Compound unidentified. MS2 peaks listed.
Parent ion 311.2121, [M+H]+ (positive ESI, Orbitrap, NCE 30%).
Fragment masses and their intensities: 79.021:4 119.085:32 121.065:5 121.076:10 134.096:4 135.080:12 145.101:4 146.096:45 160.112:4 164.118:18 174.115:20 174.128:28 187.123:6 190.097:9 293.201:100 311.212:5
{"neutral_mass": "310.2045", "precursor_ion": "C20H27N2O+", "fragments": "293.201 C20H25N2+, 187.123 C12H15N2+, 174.128 C12H16N+, 174.115 C11H14N2+, 146.096 C10H12N+, 135.080 C9H11O+, 121.065 C8H9O+, 119.085 C9H11+", "neutral_losses": "H2O (water) to 293.201", "formula": "C20H26N2O", "rdbe": "9", "groups": "alcohol; tertiary amine; aniline nitrogen; benzene ring; piperazine", "name": "1-(4-METHYLPHENYL)-2-[4-(2-METHYLPHENYL)PIPERAZIN-1-YL]ETHAN-1-OL", "smiles": "Cc1ccc(C(O)CN2CCN(c3ccccc3C)CC2)cc1"}
